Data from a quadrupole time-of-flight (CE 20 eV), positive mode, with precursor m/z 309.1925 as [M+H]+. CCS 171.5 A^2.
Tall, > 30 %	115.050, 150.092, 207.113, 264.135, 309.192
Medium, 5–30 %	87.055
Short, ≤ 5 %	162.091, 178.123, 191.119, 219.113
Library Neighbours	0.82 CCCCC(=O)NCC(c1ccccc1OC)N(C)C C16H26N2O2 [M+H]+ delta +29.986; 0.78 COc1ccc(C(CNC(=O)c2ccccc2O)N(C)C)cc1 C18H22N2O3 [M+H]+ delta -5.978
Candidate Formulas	C15H24N4O3 (+1.2 ppm), C13H29N2O4P (-4.1 ppm), C9H25N8O2P (+4.6 ppm), C13H21FN8 (-6.8 ppm); 16 CHNOPSFCl formulas within 10 ppm
Formula	C15H24N4O3
Rdbe	6
Smiles	C(NC(=O)CN)C(=O)NCC(c1cccc(OC)c1)N(C)C
